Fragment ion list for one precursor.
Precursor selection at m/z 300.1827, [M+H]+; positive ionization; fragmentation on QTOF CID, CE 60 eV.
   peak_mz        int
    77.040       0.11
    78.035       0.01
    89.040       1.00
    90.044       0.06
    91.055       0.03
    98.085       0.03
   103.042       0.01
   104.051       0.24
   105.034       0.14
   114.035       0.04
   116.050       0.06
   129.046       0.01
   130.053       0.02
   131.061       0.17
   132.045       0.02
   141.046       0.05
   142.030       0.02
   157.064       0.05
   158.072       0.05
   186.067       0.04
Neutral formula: C16H21N5O. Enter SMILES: CC1CN(C)CCN1C(=O)c1ccc(Cn2cncn2)cc1.
